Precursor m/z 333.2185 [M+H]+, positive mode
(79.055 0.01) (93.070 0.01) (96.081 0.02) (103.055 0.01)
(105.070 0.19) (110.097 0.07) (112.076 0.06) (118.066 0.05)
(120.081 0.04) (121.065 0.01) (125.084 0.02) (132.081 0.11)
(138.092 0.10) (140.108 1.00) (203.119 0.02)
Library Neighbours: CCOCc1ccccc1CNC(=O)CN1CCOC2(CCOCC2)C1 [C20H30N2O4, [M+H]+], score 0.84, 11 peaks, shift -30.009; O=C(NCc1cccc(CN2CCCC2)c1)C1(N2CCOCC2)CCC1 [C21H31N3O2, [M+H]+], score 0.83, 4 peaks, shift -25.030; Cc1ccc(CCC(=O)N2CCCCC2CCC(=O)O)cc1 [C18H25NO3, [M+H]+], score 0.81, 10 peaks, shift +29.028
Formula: C19H28N2O3
Fragments: 140.108 C8H14NO+, 138.092 C8H12NO+, 132.081 C9H10N+, 120.081 C8H10N+, 118.066 C8H8N+, 112.076 C6H10NO+, 110.097 C7H12N+, 105.070 C8H9+
Smiles: CCOCc1ccccc1CNC(=O)CN1CCOC2(CCC2)C1
Name: N-{[2-(ethoxymethyl)phenyl]methyl}-2-{5-oxa-8-azaspiro[3.5]nonan-8-yl}acetamide
Instrument: Bruker timsTOF Pro 2
Collision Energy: 40 eV
Ccs: 184.2
